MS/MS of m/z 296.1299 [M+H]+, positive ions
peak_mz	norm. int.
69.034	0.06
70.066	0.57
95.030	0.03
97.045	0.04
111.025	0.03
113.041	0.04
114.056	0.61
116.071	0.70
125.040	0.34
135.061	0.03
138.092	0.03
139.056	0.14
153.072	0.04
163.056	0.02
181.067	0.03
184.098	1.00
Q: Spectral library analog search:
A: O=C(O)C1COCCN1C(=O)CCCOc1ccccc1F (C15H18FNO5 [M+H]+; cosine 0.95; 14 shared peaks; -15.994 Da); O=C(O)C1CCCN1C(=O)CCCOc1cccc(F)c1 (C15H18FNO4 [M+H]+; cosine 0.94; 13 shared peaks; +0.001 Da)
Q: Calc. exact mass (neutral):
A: 295.1220
Q: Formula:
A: C15H18FNO4
Q: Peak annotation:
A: 116.071 C5H10NO2+, 114.056 C5H8NO2+, 70.066 C4H8N+
Q: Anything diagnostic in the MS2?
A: 70.066 = pyrrolinium (proline/pyrrolidine immonium)
Q: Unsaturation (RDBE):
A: 7
Q: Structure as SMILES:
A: O=C(O)C1CCCN1C(=O)CCCOc1ccccc1F
Q: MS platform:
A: Bruker timsTOF Pro 2
Q: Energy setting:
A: 40 eV
Q: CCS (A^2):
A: 165.5
